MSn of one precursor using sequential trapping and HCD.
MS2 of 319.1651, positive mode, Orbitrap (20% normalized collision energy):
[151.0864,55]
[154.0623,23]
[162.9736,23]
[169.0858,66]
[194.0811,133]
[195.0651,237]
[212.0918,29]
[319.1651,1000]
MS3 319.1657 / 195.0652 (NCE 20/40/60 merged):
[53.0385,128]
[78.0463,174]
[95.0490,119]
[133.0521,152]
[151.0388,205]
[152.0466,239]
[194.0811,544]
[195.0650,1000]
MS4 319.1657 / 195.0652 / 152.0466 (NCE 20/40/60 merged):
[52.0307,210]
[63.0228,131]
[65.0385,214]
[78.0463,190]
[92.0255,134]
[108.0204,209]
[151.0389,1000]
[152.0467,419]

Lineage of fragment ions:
C17H23N2O4+, minus C7H12N2 gives C10H11O4+, minus C2H3O gives C8H8O3+
1. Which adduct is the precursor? [M+H]+
2. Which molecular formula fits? C17H22N2O4
3. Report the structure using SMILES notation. N(NC(=O)c1cc(OC)c(OC)c(OC)c1)=C1CC2CCC1C2
